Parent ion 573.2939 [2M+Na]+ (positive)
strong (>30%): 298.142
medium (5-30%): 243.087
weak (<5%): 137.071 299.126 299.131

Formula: C16H21NO3
Fragments: 298.142 C16H21NNaO3+
Instrument: Bruker timsTOF Pro 2
Collision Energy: 60 eV
Ccs: 243.3
